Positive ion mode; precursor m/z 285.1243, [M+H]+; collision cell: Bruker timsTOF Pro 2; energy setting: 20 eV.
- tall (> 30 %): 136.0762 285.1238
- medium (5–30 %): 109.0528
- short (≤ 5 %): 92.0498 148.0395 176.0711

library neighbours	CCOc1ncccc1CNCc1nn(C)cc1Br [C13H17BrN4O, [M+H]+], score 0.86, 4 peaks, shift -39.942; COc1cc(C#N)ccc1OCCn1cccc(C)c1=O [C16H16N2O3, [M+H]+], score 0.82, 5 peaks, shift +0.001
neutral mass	284.1161
candidate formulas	C14H21O4P (-2.5 ppm), C7H18FN6O3P (+2.9 ppm), C16H16N2O3 (+3.3 ppm), C12H22ClFO4 (-7.2 ppm), C11H22F2N2S2 (-7.8 ppm); 31 CHNOPSFCl formulas within 10 ppm
formula	C16H16N2O3
precursor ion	C16H17N2O3+
fragments	176.0711 C10H10NO2+, 148.0395 C8H6NO2+, 136.0762 C8H10NO+, 109.0528 C6H7NO+
name	3-methoxy-4-[2-(4-methyl-2-oxo-1,2-dihydropyridin-1-yl)ethoxy]benzonitrile
smiles	COc1cc(C#N)ccc1OCCn1ccc(C)cc1=O
